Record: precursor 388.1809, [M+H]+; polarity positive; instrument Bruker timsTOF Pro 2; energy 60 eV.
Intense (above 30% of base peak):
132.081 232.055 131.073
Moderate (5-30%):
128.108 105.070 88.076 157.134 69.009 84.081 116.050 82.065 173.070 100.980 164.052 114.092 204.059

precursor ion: C19H26N5O2S+
fragments: 232.055 C11H10N3OS+, 157.134 C8H17N2O+, 128.108 C7H14NO+, 116.050 C8H6N+, 105.070 C8H9+, 88.076 C4H10NO+, 84.081 C5H10N+, 69.009 C2HN2O+
diagnostic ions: 84.081 = tetrahydropyridinium (piperidine type)
formula: C19H25N5O2S
smiles: Cc1cc(C)cc(-c2nnc(NC(=O)N3CCC4OCCN(C)C4C3)s2)c1
